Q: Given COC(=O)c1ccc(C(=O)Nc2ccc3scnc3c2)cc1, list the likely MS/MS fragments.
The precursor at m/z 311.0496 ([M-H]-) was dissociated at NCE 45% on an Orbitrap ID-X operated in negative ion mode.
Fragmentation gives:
121.0287 999 C7H5O2-
174.9962 729 C8H3N2OS-
149.0170 371 C7H5N2S-
311.0484 353 C16H11N2O3S-
41.9980 107 CNO-
115.0295 100
120.0211 67 C7H4O2-
